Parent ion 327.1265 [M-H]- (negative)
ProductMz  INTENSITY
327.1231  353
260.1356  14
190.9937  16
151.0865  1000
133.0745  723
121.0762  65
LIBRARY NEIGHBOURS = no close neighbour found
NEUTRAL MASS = 328.1336
CANDIDATE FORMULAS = C11H25ClN4O3S (+0.6 ppm), C17H17FN4O2 (+0.7 ppm), C11H23Cl2FN6 (-2.3 ppm), C20H24S2 (+5.6 ppm), C13H13FN10 (+8.9 ppm); 50 CHNOPSFCl formulas within 10 ppm
FORMULA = C17H17FN4O2
SMILES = N#Cc1ccc(CNC(=O)C2CCCOC2c2ncc[nH]2)cc1F
INSTRUMENT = Bruker timsTOF Pro 2
COLLISION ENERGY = stepped 20/40/60 eV
CCS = 197.1
